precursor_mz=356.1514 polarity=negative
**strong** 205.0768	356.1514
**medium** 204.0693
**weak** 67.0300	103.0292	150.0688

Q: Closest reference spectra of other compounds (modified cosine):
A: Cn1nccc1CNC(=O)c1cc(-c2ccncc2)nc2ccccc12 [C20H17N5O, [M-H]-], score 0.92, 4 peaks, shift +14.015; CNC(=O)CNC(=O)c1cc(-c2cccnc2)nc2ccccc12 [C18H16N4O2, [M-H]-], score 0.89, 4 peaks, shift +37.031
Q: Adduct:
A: [M-H]-
Q: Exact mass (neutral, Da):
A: 357.1590
Q: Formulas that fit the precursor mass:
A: C21H19N5O (-0.8 ppm), C10H21F6N5O2 (-3.5 ppm), C12H26Cl2FN7 (-6.7 ppm), C13H28NO8P (+9.6 ppm); 54 CHNOPSFCl formulas within 10 ppm
Q: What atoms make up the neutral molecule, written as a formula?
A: C21H19N5O
Q: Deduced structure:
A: CC(Cn1cccn1)NC(=O)c1cc(-c2cccnc2)nc2ccccc12
Q: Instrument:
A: Bruker timsTOF Pro 2
Q: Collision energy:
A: stepped 20/40/60 eV
Q: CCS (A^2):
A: 195.1
